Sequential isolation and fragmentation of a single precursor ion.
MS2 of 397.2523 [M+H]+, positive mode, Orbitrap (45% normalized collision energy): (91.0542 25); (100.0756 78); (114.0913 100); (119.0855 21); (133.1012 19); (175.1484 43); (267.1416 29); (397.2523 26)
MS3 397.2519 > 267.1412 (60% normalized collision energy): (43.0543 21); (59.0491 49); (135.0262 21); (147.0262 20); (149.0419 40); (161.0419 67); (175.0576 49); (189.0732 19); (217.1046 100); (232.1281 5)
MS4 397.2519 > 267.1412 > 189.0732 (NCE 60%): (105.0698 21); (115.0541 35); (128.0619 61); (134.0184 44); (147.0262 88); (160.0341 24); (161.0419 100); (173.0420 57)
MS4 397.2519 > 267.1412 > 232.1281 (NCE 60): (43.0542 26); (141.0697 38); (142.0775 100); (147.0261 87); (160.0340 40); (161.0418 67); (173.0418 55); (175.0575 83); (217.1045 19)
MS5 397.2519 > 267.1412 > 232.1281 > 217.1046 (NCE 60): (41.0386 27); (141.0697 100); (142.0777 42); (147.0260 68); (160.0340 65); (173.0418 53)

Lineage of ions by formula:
C21H37N2O3S+ -(C6H14N2O)-> C15H23O2S+ -(C3H10O2)-> C12H13S+
C21H37N2O3S+ -(C6H14N2O)-> C15H23O2S+ -(H3O2)-> C15H20S+ -(CH3)-> C14H17S+
formula: C21H36N2O3S
smiles: CC(C)c1cc(C(C)C)c(S(=O)(=O)NCCN2CCOCC2)c(C(C)C)c1
name: 2,4,6-triisopropyl-N-[2-(4-morpholinyl)ethyl]benzenesulfonamide
